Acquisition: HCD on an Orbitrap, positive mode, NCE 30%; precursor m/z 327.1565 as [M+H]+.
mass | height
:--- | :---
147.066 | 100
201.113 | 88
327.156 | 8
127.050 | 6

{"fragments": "201.113 C11H13N4+, 147.066 C7H7N4+, 127.050 C5H7N2O2+", "formula": "C16H18N6O2", "rdbe": "11", "smiles": "COc1cnc(OC2CCN(c3ccc4nccn4n3)CC2)nc1"}
